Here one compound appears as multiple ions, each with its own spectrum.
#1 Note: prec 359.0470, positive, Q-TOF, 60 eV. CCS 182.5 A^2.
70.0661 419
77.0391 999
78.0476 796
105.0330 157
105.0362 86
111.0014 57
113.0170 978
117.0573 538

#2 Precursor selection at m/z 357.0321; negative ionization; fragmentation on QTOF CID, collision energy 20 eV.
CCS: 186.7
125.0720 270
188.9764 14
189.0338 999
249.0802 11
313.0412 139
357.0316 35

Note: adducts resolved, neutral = 358.0397 from 359.0470 as [M+H]+, 358.0394 from 357.0321 as [M-H]-.
Give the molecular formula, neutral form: C14H15ClN2O5S. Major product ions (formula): from the [M+H]+ precursor, 113.0170 C4H5N2S+; 105.0330 C7H5O+; 77.0391 C6H5+; 70.0661 C4H8N+. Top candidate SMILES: O=S(=O)(c1cc(Cl)cc(C(=O)O)c1C)N1CC(=O)N(C2CC2)C1.
